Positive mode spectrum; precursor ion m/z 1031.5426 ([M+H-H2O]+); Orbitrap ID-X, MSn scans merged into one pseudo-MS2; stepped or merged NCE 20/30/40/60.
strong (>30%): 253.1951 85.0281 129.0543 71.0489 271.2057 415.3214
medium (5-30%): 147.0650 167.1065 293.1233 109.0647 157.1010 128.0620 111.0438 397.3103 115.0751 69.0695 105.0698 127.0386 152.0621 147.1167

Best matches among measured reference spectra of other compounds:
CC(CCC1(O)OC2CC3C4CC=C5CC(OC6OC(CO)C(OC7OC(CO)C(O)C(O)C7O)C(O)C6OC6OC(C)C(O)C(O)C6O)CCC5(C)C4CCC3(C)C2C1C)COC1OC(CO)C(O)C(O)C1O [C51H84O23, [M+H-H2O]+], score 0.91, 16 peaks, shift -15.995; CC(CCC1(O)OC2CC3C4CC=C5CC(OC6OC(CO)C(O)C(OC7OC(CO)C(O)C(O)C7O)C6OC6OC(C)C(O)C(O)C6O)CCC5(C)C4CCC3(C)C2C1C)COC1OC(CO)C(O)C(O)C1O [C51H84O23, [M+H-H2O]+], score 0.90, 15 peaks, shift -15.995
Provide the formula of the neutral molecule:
C51H84O22
Annotated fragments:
293.1233 C12H21O8+; 147.0650 C6H11O4+; 129.0543 C6H9O3+; 127.0386 C6H7O3+; 111.0438 C6H7O2+; 85.0281 C4H5O2+; 71.0489 C4H7O+; 69.0695 C5H9+
Any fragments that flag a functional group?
69.0695 = prenyl cation
Which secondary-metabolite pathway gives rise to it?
Terpenoids; Steroids
Please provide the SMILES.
CC(CCC1(O)OC2CC3C4CC=C5CC(OC6OC(CO)C(OC7OC(C)C(O)C(O)C7O)C(O)C6OC6OC(C)C(O)C(O)C6O)CCC5(C)C4CCC3(C)C2C1C)COC1OC(CO)C(O)C(O)C1O
Where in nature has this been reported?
Tribulus terrestris, Trigonella foenum-graecum, Asparagus officinalis, Dioscorea collettii and others
